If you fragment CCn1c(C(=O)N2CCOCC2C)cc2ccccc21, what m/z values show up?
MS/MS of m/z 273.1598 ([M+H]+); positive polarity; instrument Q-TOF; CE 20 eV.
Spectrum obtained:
70.030 (171), 72.045 (256), 100.076 (28), 128.071 (999), 172.076 (808), 273.161 (150)
